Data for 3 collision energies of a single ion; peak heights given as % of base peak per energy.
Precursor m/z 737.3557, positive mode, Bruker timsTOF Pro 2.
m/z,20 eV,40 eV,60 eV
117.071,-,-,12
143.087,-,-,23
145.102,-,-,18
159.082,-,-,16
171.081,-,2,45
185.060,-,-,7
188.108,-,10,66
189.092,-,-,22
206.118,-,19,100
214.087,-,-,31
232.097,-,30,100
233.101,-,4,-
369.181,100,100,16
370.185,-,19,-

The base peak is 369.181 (C21H25N2O4+) when the collision energy is low and 206.118 (C12H16NO2+) when it is high.
{"adduct": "[2M+H]+", "fragments": "369.181 C21H25N2O4+; 232.097 C13H14NO3+; 214.087 C13H12NO2+; 206.118 C12H16NO2+; 189.092 C12H13O2+; 188.108 C12H14NO+; 171.081 C12H11O+; 159.082 C11H11O+", "formula": "C21H24N2O4", "smiles": "O=C(O)c1ccccc1C1CCN(C(=O)NCCc2cccc(O)c2)CC1"}
